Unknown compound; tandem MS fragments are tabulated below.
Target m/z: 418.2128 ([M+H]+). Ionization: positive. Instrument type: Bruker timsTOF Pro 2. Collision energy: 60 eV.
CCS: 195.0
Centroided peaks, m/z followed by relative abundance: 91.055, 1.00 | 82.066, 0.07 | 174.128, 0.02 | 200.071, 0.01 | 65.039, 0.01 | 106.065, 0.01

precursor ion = C25H28N3O3+
diagnostic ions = 91.055 = benzyl/tropylium
formula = C25H27N3O3
rdbe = 14
smiles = O=C(COc1ccc(Oc2ccccn2)cc1)NC1CCN(Cc2ccccc2)CC1
